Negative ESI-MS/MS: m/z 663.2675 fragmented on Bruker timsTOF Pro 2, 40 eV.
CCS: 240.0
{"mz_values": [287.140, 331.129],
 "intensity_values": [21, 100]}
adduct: [2M-H]-
formula: C17H20N2O5
fragments: 331.129 C17H19N2O5-; 287.140 C16H19N2O3-
smiles: CC1Oc2c(cccc2C(=O)N2CC(C(=O)O)CCC2C)NC1=O
